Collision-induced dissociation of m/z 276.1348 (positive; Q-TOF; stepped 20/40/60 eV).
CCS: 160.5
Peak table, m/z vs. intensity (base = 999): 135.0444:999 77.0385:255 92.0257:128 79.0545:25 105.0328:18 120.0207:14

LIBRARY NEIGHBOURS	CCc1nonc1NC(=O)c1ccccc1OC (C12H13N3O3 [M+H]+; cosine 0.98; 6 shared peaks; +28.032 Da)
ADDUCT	[M+H]+
CANDIDATE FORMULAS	C14H17N3O3 (+1.9 ppm), C12H19F2N3S (+2.7 ppm), C13H22ClNO3 (-4.7 ppm), C10H21F3NO2P (+4.8 ppm), C12H14FN7 (-7.1 ppm); 16 CHNOPSFCl formulas within 10 ppm
FORMULA	C14H17N3O3
FRAGMENTS	135.0444 C8H7O2+; 77.0385 C6H5+
SMILES	COc1ccccc1C(=O)NC(C)(C)c1nc(C)no1
